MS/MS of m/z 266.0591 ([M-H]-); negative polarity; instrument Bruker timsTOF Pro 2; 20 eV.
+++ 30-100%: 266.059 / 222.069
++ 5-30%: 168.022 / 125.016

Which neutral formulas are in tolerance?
C13H14ClNO3 (+0.6 ppm), C8H15Cl2N5O (+3.8 ppm), C11H13N3O3S (-5.2 ppm); 27 CHNOPSFCl formulas within 10 ppm
What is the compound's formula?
C13H14ClNO3
Peak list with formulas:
222.069 C12H13ClNO-; 168.022 C8H7ClNO-; 125.016 C7H6Cl-
Neutral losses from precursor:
CO2 (carbon dioxide) to 222.069
Identify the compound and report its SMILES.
Cc1cc(Cl)ccc1C(=O)N1CCC(C(=O)O)C1
Annotated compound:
1-(4-chloro-2-methylbenzoyl)pyrrolidine-3-carboxylic acid
